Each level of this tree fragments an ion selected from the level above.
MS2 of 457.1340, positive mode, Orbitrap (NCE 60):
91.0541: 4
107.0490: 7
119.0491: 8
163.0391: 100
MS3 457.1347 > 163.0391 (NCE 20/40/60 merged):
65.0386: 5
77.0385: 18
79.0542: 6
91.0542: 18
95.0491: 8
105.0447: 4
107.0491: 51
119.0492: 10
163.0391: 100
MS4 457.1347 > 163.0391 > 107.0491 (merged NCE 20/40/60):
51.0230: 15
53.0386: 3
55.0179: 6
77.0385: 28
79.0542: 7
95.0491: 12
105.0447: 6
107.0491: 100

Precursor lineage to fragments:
C20H25O12+ -(C11H18O9)-> C9H7O3+ -(C2O2)-> C7H7O+
Adduct: [M+H]+
Formula: C20H24O12
Class: Coumarins and derivatives / Coumarin glycosides
Smiles: O=c1ccc2ccc(OC3OC(COC4OCC(O)C(O)C4O)C(O)C(O)C3O)cc2o1
Reported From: Stellera chamaejasme
